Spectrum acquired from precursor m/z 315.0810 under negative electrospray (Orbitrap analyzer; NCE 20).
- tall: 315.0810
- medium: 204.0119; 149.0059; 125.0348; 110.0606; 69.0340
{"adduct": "[M-H]-", "formula": "C16H16N2O3S", "fragments": "204.0119 C10H6NO2S-; 149.0059 C8H5OS-; 110.0606 C6H8NO-; 69.0340 C4H5O-", "smiles": "Cc1noc(C)c1CC(=O)NCc1cc(-c2ccco2)cs1"}
